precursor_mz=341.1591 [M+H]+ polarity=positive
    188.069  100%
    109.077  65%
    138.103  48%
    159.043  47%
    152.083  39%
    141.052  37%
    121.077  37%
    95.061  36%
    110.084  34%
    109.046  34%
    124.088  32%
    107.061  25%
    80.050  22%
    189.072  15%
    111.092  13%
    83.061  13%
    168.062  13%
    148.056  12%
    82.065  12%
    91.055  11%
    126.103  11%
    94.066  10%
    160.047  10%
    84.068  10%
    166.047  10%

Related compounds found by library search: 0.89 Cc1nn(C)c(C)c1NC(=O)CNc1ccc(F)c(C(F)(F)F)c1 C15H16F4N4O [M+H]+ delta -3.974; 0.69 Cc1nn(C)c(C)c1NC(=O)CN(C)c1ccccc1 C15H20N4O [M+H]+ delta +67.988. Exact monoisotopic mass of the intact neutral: 340.1511. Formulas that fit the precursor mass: C16H19F3N4O (+2.1 ppm), C14H24N6S2 (+4.2 ppm), C14H25FO8 (-4.5 ppm), C9H16F4N10 (+6.7 ppm); 50 CHNOPSFCl formulas within 10 ppm. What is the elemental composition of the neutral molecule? C16H19F3N4O. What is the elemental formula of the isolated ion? C16H20F3N4O+. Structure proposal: Cc1ccc(C(F)(F)F)cc1NCC(=O)Nc1c(C)nn(C)c1C. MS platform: Bruker timsTOF Pro 2. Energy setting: 60 eV. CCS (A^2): 178.7.
